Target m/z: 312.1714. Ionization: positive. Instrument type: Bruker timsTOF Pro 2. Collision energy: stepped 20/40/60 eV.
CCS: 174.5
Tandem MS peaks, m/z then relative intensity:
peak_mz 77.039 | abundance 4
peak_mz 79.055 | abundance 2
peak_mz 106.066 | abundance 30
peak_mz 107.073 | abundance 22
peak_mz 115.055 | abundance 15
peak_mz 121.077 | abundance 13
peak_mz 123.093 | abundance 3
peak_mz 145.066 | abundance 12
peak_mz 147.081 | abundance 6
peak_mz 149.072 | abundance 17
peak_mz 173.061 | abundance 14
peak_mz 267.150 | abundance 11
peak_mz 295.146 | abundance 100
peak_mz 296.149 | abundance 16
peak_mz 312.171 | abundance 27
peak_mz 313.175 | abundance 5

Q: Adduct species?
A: [M+H]+
Q: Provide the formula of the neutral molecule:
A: C18H21N3O2
Q: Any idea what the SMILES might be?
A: COc1cccc2c1CCC2(N)C(=O)NCc1ccc(C)nc1
